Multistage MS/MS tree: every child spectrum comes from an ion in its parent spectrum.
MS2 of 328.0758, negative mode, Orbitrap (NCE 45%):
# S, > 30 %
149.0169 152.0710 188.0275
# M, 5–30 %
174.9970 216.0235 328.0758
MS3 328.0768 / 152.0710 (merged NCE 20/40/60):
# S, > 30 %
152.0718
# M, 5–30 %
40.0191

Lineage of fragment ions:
C16H14N3O3S-, minus C8H4N2OS gives C8H10NO2-
{"adduct": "[M-H]-", "formula": "C16H15N3O3S", "smiles": "O=C(Nc1ccc2ncsc2c1)c1coc(C2CCOCC2)n1"}
